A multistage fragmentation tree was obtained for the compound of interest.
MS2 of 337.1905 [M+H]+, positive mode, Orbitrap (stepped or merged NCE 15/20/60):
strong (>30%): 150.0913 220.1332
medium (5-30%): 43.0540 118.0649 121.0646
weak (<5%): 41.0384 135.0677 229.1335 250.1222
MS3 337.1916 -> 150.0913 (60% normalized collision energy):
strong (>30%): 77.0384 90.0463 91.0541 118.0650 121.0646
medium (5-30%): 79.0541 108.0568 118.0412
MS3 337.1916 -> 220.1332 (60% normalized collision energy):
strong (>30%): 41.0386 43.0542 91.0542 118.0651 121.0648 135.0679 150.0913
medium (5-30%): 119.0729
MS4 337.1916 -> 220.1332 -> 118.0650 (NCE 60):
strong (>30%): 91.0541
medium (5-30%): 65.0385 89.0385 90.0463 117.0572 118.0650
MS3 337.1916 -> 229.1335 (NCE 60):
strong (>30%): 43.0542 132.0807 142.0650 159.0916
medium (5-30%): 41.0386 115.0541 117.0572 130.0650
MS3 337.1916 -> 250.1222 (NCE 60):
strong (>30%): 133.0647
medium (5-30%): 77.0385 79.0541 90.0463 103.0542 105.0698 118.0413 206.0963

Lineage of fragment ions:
C21H25N2O2+ -(C12H13NO)-> C9H12NO+
C21H25N2O2+ -(C8H7N)-> C13H18NO2+ -(C5H10O2)-> C8H8N+
C21H25N2O2+ -(C7H8O)-> C14H17N2O+
C21H25N2O2+ -(C4H9NO)-> C17H16NO+
What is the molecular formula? C21H24N2O2
Structure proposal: CC(C)C(=O)NCC(c1ccc(OC)cc1)c1c[nH]c2ccccc12
